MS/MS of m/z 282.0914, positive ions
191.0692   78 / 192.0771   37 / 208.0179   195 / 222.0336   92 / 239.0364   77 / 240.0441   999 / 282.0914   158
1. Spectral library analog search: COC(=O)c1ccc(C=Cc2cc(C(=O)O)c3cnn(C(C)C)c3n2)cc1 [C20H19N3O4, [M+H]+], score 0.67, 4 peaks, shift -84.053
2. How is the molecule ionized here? [M+H]+
3. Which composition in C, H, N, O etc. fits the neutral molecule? C12H15N3O3S
4. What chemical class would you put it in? Organoheterocyclic compounds > Benzimidazoles
5. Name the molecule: Ricobendazole
6. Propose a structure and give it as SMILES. CCC[S+]([O-])c1ccc2nc(NC(=O)OC)[nH]c2c1
7. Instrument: Orbitrap ID-X
8. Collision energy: 20% (normalized)
